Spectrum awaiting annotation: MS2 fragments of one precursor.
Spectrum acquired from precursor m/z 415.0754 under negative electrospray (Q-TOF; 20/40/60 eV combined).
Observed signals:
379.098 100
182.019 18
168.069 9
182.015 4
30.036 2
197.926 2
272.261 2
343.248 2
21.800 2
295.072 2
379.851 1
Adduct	[M+Cl]-
Formula	C17H18ClFN4O3
Smiles	Cc1c(C(=O)NC2CCC(C(=O)O)CC2)nnn1-c1ccc(F)c(Cl)c1
